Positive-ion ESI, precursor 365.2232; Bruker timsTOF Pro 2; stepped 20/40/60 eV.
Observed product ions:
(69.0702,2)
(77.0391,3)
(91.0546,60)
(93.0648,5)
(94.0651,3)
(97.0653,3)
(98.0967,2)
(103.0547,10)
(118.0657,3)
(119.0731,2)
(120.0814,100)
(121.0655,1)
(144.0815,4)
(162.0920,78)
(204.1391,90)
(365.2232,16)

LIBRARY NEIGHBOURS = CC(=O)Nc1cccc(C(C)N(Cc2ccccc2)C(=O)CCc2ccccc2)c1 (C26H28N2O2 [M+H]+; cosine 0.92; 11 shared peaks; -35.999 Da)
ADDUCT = [M+H]+
CANDIDATE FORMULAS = C23H28N2O2 (+2.3 ppm), C22H33ClO2 (-2.7 ppm), C17H30F2N2O4 (-4.0 ppm), C15H32N4O4S (+4.1 ppm), C18H26F2N6 (-7.6 ppm); 33 CHNOPSFCl formulas within 10 ppm
FORMULA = C23H28N2O2
FRAGMENTS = 204.1391 C13H18NO+, 162.0920 C10H12NO+, 120.0814 C8H10N+, 103.0547 C8H7+, 91.0546 C7H7+
GROUPS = amide; benzene ring
SMILES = CC(=O)Nc1cccc(C(C)N(Cc2ccccc2)C(=O)C2CCCC2)c1
